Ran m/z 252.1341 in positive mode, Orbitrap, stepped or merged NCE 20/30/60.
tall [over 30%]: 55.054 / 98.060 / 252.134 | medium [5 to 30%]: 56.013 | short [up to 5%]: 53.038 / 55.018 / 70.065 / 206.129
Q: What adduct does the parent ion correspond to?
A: [M+H]+
Q: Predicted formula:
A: C12H17N3O3
Q: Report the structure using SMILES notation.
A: O=C(c1nnc(C2CCOCC2)o1)N1CCCC1
